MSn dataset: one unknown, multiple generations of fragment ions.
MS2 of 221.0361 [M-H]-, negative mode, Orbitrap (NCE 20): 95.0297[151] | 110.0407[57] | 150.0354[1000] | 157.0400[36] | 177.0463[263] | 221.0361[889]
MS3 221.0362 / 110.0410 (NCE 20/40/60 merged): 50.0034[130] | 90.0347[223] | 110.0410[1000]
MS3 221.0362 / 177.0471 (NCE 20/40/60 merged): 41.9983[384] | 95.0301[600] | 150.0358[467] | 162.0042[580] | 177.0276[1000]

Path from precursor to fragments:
C10H6FN2O3-, minus CO2 gives C9H6FN2O-
Question: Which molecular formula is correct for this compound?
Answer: C10H7FN2O3
Question: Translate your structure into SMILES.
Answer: O=C(O)c1nn(-c2ccccc2F)cc1O
